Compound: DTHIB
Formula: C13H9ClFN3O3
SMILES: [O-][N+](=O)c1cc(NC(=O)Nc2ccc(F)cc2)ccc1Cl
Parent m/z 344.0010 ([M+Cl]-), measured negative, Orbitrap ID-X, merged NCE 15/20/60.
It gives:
(45.9930, 17)
(140.9985, 8)
(170.9965, 100)
(308.0230, 57)
